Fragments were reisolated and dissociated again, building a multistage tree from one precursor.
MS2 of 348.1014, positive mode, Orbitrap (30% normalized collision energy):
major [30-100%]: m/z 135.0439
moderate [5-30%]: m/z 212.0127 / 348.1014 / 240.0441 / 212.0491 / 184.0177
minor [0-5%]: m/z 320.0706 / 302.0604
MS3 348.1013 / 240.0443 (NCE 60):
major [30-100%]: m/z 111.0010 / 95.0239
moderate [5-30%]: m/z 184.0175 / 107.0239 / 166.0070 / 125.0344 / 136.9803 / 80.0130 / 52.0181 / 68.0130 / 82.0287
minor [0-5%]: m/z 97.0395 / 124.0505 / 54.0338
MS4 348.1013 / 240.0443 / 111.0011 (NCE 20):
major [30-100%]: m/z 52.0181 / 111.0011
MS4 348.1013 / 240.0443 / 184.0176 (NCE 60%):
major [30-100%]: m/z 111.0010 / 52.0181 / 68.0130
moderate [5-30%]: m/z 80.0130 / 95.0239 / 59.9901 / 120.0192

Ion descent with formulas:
C16H18N3O4S+, minus C7H8O gives C9H10N3O3S+, minus C5H7NO3 gives C4H3N2S+
C16H18N3O4S+, minus C7H8O gives C9H10N3O3S+, minus C3H4O gives C6H6N3O2S+
ADDUCT: [M+H]+
FORMULA: C16H17N3O4S
NAME: ethyl 4-amino-2-({2-[4-(methyloxy)phenyl]-2-oxoethyl}sulfanyl)pyrimidine-5-carboxylate
SMILES: c1nc(SCC(=O)c2ccc(OC)cc2)nc(N)c1C(=O)OCC
